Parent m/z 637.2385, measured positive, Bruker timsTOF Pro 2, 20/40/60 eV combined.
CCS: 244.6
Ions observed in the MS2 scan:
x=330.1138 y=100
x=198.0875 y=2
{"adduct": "[2M+Na]+", "neutral_mass": "307.1242", "precursor_ion": "C32H42N2NaO6S2+", "fragments": "330.1138 C16H21NNaO3S+", "formula": "C16H21NO3S", "rdbe": "7", "groups": "amide, sulfone, benzene ring", "smiles": "O=C(CS(=O)(=O)C1CCCC1)NC1CC1c1ccccc1", "name": "2-(cyclopentanesulfonyl)-N-(2-phenylcyclopropyl)acetamide"}
